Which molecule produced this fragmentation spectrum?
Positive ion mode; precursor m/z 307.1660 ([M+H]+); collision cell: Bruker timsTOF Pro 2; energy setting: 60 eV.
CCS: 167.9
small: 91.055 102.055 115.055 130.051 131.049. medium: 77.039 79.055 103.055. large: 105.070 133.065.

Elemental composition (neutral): C16H22N2O4. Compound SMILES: CN(C)CCN(CC(=O)O)C(=O)C1CCOc2ccccc21. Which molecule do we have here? 2-[1-(3,4-dihydro-2H-1-benzopyran-4-yl)-N-[2-(dimethylamino)ethyl]formamido]acetic acid.
